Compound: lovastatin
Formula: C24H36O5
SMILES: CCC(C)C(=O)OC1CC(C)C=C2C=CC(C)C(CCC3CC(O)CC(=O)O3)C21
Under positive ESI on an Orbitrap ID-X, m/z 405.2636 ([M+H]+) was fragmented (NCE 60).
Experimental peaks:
strong (>30%): 105.0696 [C8H9+] 131.0854 [C10H11+] 143.0855 [C11H11+] 145.1011 [C11H13+] 157.1011 [C12H13+] 159.1168 [C12H15+] 169.1012 [C13H13+] 173.1326 [C13H17+] 199.1483 [C15H19+]
medium (5-30%): 79.0540 [C6H7+] 81.0696 [C6H9+] 171.1170 [C13H15+]
